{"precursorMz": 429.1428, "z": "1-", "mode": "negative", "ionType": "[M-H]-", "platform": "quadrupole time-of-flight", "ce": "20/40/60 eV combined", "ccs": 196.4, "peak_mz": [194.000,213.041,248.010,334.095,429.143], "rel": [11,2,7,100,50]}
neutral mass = 430.1496
formula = C18H22ClF3N6O
fragments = 334.095 C14H16ClF3N3O-, 248.010 C10H6ClF3NO-, 194.000 C7H4ClF3N-
smiles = Cc1nc(CN2CCN(C(C)C(=O)Nc3ccc(Cl)c(C(F)(F)F)c3)CC2)n[nH]1
